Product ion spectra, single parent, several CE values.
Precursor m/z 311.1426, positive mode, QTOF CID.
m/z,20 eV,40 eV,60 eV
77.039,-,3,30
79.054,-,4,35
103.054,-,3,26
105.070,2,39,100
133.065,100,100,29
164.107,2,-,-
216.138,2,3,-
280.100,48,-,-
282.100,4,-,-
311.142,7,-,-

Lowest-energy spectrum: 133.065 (C9H9O+) on top. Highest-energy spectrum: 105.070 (C8H9+) on top.
1. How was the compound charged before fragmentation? [M+H]+
2. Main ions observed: 280.100 C14H18NO3S+, 133.065 C9H9O+, 105.070 C8H9+, 103.054 C8H7+, 77.039 C6H5+
3. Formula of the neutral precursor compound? C15H22N2O3S
4. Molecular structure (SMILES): CNS(=O)(=O)CC1CCCN1C(=O)c1ccc(C)c(C)c1
